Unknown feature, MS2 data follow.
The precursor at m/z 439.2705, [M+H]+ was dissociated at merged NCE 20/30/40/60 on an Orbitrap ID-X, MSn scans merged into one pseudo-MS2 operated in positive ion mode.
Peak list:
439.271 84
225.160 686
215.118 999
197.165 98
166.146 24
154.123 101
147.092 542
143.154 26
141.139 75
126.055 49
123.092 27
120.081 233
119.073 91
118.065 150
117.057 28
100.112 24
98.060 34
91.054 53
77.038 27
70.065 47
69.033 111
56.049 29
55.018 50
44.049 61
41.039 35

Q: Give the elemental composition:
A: C25H34N4O3
Q: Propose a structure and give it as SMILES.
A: CCCCN1CCN(C(=O)C2CC(=O)N(c3ccc4c(c3)CCN4C(=O)C3CC3)C2)CC1
Q: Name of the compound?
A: 4-(4-BUTYLPIPERAZINE-1-CARBONYL)-1-(1-CYCLOPROPANECARBONYL-2,3-DIHYDRO-1H-INDOL-5-YL)PYRROLIDIN-2-ONE
